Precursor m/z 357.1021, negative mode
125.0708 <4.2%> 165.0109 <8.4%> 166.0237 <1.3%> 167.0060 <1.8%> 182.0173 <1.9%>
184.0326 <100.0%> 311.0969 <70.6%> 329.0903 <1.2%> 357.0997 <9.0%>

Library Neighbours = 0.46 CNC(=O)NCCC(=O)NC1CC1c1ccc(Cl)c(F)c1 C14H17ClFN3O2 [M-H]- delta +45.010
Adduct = [M+HCOO]-
Formula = C15H18ClFN2O2
Precursor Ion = C16H19ClFN2O4-
Fragments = 311.0969 C15H17ClFN2O2-; 184.0326 C9H8ClFN-; 125.0708 C6H9N2O-
Groups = urea; benzene ring; aryl fluoride; aryl chloride
Smiles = O=C(NC1CCOCC1)NC1CC1c1ccc(Cl)c(F)c1
Instrument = Bruker timsTOF Pro 2
Collision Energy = 20 eV
Ccs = 187.9
